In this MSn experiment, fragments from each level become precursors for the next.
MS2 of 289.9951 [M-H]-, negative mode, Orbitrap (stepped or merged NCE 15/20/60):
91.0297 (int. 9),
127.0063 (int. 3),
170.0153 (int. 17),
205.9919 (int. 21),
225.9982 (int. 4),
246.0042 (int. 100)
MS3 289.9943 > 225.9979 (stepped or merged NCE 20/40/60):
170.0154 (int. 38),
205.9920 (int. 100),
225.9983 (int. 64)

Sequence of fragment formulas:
C10H4ClF3N3O2- -(CHFO2)-> C9H3ClF2N3-
{"formula": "C10H5ClF3N3O2", "smiles": "O=C(O)c1cnn(-c2ncccc2Cl)c1C(F)(F)F"}
